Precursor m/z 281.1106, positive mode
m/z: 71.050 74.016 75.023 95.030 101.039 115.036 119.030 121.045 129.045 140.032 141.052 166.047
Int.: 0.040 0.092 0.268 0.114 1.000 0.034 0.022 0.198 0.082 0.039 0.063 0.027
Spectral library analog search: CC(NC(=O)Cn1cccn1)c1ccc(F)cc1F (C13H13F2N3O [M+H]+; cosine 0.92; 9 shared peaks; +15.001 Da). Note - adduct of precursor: [M+H]+. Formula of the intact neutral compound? C14H14F2N2O2. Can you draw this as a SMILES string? CC(c1noc(C2CCCO2)n1)c1c(F)cccc1F. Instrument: Bruker timsTOF Pro 2. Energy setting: 60 eV. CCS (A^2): 158.4.
